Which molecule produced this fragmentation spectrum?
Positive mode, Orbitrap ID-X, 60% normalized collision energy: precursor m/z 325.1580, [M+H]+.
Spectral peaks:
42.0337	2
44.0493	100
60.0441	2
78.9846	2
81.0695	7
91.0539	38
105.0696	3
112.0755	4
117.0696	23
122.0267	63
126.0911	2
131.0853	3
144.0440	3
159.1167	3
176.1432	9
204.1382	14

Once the [M+H]+ adduct is accounted for, M = 325.1580 - 1.0073 = 324.1507 Da.
19 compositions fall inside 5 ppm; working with C16H24N2O3S (-0.1 ppm; RDBE 6).
Annotated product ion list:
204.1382 C13H18NO+, loss of C3H7NO2S
176.1432 C12H18N+, loss of C4H7NO3S
122.0267 C3H8NO2S+, loss of C13H17NO
117.0696 C9H9+, loss of C7H16N2O3S
91.0539 C7H7+, loss of C9H18N2O3S; benzyl/tropylium
81.0695 C6H9+, loss of C10H16N2O3S
44.0493 C2H6N+, loss of C14H19NO3S
Correct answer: CN(CC(=O)N1CCCCC(c2ccccc2)C1)S(C)(=O)=O with formula C16H24N2O3S
A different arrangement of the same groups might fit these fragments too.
